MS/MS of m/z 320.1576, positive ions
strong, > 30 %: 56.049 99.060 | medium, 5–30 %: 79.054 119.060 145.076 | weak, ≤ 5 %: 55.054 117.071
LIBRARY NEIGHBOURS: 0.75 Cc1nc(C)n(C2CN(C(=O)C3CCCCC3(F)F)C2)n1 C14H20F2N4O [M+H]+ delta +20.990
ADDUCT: [M+H]+
CANDIDATE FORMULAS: C12H17N9O2 (-0.6 ppm), C17H19F2N3O (+2.2 ppm), C15H24F2NO2P (-3.0 ppm), C7H20F3N9S (-3.5 ppm); 15 CHNOPSFCl formulas within 5 ppm
FORMULA: C17H19F2N3O
FRAGMENTS: 145.076 C9H9N2+; 119.060 C7H7N2+; 99.060 C6H8F+; 79.054 C6H7+; 56.049 C3H6N+
GROUPS: amide; benzene ring; imidazole
SMILES: O=C(C1CCC(F)(F)CC1)N1CC(n2cnc3ccccc32)C1
INSTRUMENT: Orbitrap ID-X
COLLISION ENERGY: NCE 60
